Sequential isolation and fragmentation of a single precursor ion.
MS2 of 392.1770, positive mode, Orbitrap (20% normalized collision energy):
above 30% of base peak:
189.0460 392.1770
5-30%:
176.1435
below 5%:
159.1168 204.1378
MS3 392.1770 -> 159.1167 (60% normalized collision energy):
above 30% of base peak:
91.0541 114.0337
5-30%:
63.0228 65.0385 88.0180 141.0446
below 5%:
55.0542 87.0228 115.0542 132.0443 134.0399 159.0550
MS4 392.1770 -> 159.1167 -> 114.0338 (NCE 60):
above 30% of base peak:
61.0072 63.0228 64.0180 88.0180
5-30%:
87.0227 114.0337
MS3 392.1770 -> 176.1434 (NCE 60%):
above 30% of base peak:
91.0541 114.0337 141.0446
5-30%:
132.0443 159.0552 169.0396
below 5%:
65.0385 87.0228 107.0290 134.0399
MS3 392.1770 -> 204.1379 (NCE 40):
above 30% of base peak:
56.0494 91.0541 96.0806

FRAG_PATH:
C23H23FN3O2+ -(C11H8FN3O2)-> C12H15+
C23H23FN3O2+ -(C11H5FN2O2)-> C12H18N+
C23H23FN3O2+ -(C10H5FN2O)-> C13H18NO+
- Precursor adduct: [M+H]+
- Suggest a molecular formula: C23H22FN3O2
- Deduced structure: O=C(NCC1(c2ccccc2)CCCC1)C(=O)Nc1cnc2c(F)cccc2c1
